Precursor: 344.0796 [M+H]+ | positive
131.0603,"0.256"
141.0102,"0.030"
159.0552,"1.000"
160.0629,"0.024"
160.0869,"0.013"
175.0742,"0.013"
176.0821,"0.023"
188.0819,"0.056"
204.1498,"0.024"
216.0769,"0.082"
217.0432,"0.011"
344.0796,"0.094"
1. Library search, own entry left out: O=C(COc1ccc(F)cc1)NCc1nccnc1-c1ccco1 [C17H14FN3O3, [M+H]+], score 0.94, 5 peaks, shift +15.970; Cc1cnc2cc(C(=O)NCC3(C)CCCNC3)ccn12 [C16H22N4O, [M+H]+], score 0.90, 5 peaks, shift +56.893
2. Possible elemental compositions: C17H14ClN3O3 (-0.1 ppm), C9H15ClF5N3O3 (+0.3 ppm), C11H17F3N3O2PS (-2.3 ppm), C13H12F3N5OS (+2.5 ppm), C12H14ClF4N3O2 (+3.7 ppm); 44 CHNOPSFCl formulas within 5 ppm
3. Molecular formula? C17H14ClN3O3
4. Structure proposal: O=C(COc1ccc(Cl)cc1)NCc1nccnc1-c1ccoc1
5. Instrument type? Orbitrap ID-X
6. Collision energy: NCE 30
